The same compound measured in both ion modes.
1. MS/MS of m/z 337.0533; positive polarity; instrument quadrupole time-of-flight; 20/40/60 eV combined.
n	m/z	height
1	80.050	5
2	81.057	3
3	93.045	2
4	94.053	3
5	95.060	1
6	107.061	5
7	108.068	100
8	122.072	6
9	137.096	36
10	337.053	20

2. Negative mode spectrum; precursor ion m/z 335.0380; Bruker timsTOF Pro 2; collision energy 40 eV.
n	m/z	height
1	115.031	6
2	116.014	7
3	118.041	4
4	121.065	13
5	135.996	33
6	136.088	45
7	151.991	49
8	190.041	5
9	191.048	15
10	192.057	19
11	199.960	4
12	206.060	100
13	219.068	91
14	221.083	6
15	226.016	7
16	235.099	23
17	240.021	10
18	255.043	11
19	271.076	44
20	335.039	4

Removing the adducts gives 336.0460 from 337.0533 as [M+H]+, 336.0453 from 335.0380 as [M-H]-.
{"formula": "C14H13ClN4O2S", "fragments": "from the [M-H]- precursor, 136.088 C7H10N3-, 135.996 C7H3ClN-, 118.041 C6H4N3-", "smiles": "CN(C)c1ncccc1NS(=O)(=O)c1ccc(C#N)cc1Cl"}
